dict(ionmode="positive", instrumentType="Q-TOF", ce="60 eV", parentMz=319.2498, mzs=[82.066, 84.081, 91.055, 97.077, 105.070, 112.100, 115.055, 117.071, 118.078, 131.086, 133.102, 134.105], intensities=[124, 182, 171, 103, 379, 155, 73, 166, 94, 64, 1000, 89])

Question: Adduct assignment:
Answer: [M+H]+
Question: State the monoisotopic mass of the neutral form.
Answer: 318.2420
Question: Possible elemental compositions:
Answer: C18H30N4O (+1.8 ppm), C15H31FN4O2 (-1.8 ppm), C17H34O5 (+6.0 ppm), C11H27FN10 (+6.6 ppm), C15H34N4OS (-8.8 ppm); 8 CHNOPSFCl formulas within 10 ppm
Question: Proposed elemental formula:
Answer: C18H30N4O
Question: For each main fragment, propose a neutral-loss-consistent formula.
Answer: 133.102 C10H13+; 117.071 C9H9+; 105.070 C8H9+; 91.055 C7H7+; 84.081 C5H10N+
Question: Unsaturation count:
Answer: 6
Question: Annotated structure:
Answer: Cc1cc(C)c(CNC(=O)NCC2CN(C)CCN2C)c(C)c1
